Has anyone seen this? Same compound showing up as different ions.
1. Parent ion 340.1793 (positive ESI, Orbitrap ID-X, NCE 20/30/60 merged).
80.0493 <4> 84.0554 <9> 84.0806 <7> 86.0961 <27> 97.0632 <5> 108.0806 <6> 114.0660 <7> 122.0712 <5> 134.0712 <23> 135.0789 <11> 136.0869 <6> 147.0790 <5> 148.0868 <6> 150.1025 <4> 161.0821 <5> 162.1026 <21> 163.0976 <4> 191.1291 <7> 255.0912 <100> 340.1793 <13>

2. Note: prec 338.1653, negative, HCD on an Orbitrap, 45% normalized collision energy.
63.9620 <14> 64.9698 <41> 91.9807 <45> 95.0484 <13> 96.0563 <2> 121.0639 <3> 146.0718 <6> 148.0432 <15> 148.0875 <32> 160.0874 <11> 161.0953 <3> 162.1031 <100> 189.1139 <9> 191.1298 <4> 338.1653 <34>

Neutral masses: 339.1720 from 340.1793 as [M+H]+, 339.1726 from 338.1653 as [M-H]-.
Formula	C15H25N5O2S
Fragments	from the [M-H]- precursor, 162.1031 C9H12N3-, 148.0875 C8H10N3-, 148.0432 C5H10NO2S-, 91.9807 CH2NO2S-, 64.9698 HO2S-
Smiles	Cc1nc(C2CN(S(=O)(=O)N3CCCCC3)CC2C2CC2)n[nH]1
